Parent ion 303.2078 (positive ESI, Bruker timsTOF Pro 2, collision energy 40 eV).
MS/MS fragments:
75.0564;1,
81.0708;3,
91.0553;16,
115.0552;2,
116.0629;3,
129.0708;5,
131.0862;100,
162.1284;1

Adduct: [M+H]+
Formula: C18H26N2O2
Fragments: 131.0862 C10H11+; 129.0708 C10H9+; 116.0629 C9H8+; 91.0553 C7H7+
Diagnostic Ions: 91.0553 = benzyl/tropylium
Groups: alcohol, urea, benzene ring
Smiles: CN(C(=O)NC1CCC(O)CC1)C1CCc2ccccc2C1
